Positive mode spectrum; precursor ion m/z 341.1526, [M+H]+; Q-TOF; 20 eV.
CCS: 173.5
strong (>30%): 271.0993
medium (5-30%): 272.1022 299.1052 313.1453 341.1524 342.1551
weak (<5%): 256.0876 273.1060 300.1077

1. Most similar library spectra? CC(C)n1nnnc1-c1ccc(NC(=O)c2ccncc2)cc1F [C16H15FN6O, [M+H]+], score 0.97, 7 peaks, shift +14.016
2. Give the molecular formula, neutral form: C17H17FN6O
3. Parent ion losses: C3H6 (propene) to 299.1052
4. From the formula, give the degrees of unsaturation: 12
5. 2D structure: c1(F)cc(NC(=O)Cc2cccnc2)ccc1-c1nnnn1C(C)C
6. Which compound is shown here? N-{3-fluoro-4-[1-(propan-2-yl)-1H-1,2,3,4-tetrazol-5-yl]phenyl}-2-(pyridin-3-yl)acetamide
